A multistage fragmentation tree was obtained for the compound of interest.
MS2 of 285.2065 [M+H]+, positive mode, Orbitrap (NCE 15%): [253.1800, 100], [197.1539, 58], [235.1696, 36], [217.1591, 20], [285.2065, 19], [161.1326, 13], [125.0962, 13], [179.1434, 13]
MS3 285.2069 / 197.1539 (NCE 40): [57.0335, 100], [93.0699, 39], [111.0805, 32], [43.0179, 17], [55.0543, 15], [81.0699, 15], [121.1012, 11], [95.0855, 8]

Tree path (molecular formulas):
C16H29O4+, minus C4H8O2 gives C12H21O2+
formula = C16H28O4
smiles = CCCCCCC1OC23OC1CCC2CCC(O)C3O
